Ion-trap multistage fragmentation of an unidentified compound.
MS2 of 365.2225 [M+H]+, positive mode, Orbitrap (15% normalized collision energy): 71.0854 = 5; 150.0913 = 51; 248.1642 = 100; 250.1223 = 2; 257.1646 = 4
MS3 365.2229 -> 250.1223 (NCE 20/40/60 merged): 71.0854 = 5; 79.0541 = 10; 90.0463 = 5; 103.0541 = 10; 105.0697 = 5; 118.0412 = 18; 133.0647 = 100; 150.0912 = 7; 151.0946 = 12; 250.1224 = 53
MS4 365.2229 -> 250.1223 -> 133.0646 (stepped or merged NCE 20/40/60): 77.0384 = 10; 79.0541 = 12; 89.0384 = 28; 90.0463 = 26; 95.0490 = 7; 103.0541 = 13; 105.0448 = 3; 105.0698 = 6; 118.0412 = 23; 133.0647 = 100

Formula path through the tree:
C23H29N2O2+ -(C6H13NO)-> C17H16NO+ -(C8H7N)-> C9H9O+
FORMULA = C23H28N2O2
SMILES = C(C)C(CC)C(=O)NCC(c1ccc(OC)cc1)c1c[nH]c2ccccc12
